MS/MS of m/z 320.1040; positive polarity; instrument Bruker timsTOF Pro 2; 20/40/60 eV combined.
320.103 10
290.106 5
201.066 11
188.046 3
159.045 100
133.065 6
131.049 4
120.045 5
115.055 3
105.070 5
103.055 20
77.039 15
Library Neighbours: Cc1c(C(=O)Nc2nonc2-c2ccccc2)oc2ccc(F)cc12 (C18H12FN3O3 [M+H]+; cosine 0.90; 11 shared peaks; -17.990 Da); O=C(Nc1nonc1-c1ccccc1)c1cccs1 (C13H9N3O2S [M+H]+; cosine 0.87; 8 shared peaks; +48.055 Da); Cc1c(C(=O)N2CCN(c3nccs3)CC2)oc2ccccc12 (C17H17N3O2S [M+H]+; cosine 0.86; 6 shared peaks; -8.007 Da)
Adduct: [M+H]+
Candidate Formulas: C18H13N3O3 (+3.2 ppm), C16H10FN7 (-4.5 ppm), C10H17N5O5S (+5.3 ppm), C15H17N3O3S (-7.3 ppm), C8H14ClF4N7 (+10.0 ppm); 62 CHNOPSFCl formulas within 10 ppm
Formula: C18H13N3O3
Fragments: 159.045 C10H7O2+; 133.065 C9H9O+; 105.070 C8H9+; 103.055 C8H7+; 77.039 C6H5+
Smiles: Cc1c(C(=O)Nc2nonc2-c2ccccc2)oc2ccccc12
